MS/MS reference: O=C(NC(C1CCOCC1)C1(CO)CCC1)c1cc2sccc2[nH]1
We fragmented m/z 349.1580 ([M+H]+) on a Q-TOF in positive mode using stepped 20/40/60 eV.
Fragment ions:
150.001:100 "C7H4NOS+"
200.165:77 "C11H22NO2+"
349.158:69 "C18H25N2O3S+"
167.028:56 "C7H7N2OS+"
124.022:42 "C6H6NS+"
182.154:40 "C11H20NO+"
121.102:38 "C9H13+"
122.006:33 "C6H4NS+"
91.055:31 "C7H7+"
93.070:31 "C7H9+"
83.049:24 "C5H7O+"
79.054:18 "C6H7+"
Collision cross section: 183.3
